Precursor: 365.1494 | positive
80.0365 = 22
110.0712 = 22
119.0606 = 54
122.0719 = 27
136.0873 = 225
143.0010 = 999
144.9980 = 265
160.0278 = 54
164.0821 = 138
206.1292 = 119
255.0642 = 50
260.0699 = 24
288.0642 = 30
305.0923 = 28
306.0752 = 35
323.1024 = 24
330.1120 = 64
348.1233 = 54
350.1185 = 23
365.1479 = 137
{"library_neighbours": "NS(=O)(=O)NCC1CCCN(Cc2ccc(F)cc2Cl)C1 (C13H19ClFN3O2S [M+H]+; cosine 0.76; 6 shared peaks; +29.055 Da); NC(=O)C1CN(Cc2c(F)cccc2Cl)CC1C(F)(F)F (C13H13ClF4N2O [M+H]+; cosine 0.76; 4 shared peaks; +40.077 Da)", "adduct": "[M+H]+", "candidate_formulas": "C16H21ClN6O2 (+1.8 ppm), C16H29ClN2OS2 (+3.1 ppm), C17H27F2O2PS (-4.5 ppm), C19H17FN6O (-7.3 ppm), C21H20F4O (-8.0 ppm); 94 CHNOPSFCl formulas within 10 ppm", "formula": "C16H21ClN6O2", "fragments": "330.1120 C16H17ClN5O+; 206.1292 C11H16N3O+; 164.0821 C8H10N3O+; 143.0010 C5H4ClN2O+; 136.0873 C7H10N3+", "groups": "amide, lactam, pyrazole, aryl chloride", "smiles": "CC(C)n1nccc1C1NC(=O)CCC1NC(=O)c1nn(C)cc1Cl", "instrument": "Bruker timsTOF Pro 2", "collision_energy": "20/40/60 eV combined", "ccs": "187.0"}
